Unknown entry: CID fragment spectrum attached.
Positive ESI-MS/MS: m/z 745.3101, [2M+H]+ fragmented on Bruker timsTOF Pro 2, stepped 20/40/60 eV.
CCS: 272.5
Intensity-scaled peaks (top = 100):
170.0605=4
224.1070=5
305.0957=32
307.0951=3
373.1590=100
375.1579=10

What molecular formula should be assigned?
C20H24N2O3S
Predicted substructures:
amide, sulfonamide, benzene ring
What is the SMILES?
c1(C(=O)Nc2cccc(C)c2C)cccc(S(=O)(=O)NC2CCCC2)c1
